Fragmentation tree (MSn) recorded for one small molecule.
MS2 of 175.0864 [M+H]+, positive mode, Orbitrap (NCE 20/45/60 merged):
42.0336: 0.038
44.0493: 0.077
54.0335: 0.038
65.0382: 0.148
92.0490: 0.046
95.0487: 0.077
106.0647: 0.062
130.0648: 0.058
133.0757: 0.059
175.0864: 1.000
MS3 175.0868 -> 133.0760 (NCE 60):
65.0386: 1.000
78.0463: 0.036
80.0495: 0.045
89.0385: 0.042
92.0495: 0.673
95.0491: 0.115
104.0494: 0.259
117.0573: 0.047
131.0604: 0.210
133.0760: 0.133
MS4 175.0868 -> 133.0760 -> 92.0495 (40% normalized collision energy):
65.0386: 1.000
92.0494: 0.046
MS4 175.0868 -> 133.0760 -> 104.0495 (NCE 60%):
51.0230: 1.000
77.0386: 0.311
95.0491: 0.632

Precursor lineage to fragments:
C10H11N2O+ -(C2H2O)-> C8H9N2+ -(C2H3N)-> C6H6N+
C10H11N2O+ -(C2H2O)-> C8H9N2+ -(CH3N)-> C7H6N+
Formula	C10H10N2O
Class	Pyrazolines
Np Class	Alkaloids / Anthranilic acid alkaloids / Quinazoline alkaloids
Smiles	c1ccccc1N1N=C(C)CC1=O
Name	edaravone
